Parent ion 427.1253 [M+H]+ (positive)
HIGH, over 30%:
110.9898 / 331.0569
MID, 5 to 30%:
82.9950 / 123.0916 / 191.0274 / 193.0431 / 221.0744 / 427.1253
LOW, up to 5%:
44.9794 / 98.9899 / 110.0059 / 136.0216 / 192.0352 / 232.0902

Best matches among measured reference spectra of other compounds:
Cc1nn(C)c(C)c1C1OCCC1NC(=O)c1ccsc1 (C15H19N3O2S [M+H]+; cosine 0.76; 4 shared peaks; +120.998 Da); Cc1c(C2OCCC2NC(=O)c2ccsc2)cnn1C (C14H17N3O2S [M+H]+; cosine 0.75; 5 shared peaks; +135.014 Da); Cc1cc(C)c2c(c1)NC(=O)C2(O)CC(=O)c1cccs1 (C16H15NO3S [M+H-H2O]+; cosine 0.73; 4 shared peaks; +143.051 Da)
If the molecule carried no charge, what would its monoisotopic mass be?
426.1184
Formula:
C21H22N4O2S2
Give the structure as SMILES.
CCOc1cccc2sc(N(CCn3nc(C)cc3C)C(=O)c3cccs3)nc12
Instrument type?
Orbitrap ID-X, MSn scans merged into one pseudo-MS2
Energy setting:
stepped or merged NCE 20/30/40/60
